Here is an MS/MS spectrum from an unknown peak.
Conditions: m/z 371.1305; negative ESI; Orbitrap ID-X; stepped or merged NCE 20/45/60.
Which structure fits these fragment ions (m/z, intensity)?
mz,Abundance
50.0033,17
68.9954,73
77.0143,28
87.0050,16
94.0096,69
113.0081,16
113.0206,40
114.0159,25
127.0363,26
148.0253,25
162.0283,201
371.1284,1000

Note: [M-H]- assumed; M = 371.1305 + 1.0073 = 372.1378 Da.
A 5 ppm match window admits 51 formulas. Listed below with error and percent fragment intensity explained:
C12H23F3N6S2 0.0 ppm, 100%
C17H17F5N4 +1.2 ppm, 100%
C12H15F3N10O -1.2 ppm, 100%
C14H18F6N4O -1.9 ppm, 100%
Tied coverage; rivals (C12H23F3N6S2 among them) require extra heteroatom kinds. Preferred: C17H17F5N4, +1.2 ppm, RDBE 9.
Formulas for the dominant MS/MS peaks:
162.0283 C5H3F3N3-, loss of C12H13F2N
113.0206 C6H3F2-, loss of C11H13F3N4
68.9954 CF3-, loss of C16H16F2N4
With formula C17H17F5N4, the structure that explains the spectrum is Fc1ccc(CN2CCC(Nc3ccc(C(F)(F)F)nn3)CC2)cc1F.
